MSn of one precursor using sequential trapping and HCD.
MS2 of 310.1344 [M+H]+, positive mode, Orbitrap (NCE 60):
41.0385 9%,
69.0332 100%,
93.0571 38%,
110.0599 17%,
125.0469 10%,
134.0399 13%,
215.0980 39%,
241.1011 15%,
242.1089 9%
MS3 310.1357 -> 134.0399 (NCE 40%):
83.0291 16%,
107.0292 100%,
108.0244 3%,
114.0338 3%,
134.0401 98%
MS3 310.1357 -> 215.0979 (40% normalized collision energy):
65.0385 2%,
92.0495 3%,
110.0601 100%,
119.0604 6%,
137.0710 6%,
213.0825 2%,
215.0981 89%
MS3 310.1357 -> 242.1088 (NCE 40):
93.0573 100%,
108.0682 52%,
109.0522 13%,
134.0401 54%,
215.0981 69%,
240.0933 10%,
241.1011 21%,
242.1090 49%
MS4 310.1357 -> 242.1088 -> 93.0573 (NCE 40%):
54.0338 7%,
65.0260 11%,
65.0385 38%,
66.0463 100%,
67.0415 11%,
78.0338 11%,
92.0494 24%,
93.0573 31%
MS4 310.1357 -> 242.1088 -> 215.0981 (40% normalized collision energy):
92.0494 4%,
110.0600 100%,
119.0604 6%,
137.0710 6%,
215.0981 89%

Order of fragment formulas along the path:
C18H17FN3O+ -(C4H4O)-> C14H13FN3+ -(CHN)-> C13H12FN2+
Q: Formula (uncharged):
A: C18H16FN3O
Q: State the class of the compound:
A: Organoheterocyclic compounds > Azoles > Imidazoles
Q: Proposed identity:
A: N-[2-(4-fluorophenyl)-7-methylimidazo[1,2-a]pyridin-3-yl]cyclopropanecarboxamide
Q: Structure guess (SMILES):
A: Cc1ccn2c(NC(=O)C3CC3)c(-c3ccc(F)cc3)nc2c1
